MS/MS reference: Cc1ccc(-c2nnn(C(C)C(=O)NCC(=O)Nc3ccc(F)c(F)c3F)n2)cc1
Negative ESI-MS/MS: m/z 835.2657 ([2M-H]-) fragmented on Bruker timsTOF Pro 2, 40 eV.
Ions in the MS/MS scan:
strong (>30%): 417.1293 [C19H16F3N6O2-]
medium (5-30%): 159.0691
CCS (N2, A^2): 268.9
